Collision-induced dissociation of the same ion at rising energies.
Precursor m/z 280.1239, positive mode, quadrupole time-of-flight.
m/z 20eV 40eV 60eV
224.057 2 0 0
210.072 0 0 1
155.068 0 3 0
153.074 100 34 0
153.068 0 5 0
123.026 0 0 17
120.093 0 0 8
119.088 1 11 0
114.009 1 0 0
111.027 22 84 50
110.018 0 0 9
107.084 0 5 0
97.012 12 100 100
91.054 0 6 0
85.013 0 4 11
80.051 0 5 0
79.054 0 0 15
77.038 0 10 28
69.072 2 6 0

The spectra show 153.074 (C9H13S+) as the strongest signal at low energy, with 97.012 (C5H5S+) taking its place at high energy.
adduct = [M+H]+
fragments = 153.074 C9H13S+, 97.012 C5H5S+
formula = C12H17N5OS
smiles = CC(C)(C)C(NC(=O)Cn1cnnn1)c1cccs1
